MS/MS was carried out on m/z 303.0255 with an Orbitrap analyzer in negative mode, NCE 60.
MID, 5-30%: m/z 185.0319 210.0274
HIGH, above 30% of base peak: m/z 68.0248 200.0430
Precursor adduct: [M-H]-. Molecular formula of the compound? C11H8ClF3N4O. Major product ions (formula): 210.0274 C9H3F3N3-; 68.0248 C2H2N3-. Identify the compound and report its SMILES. O=C(CCl)Nc1cc(C(F)(F)F)ccc1-n1cncn1.
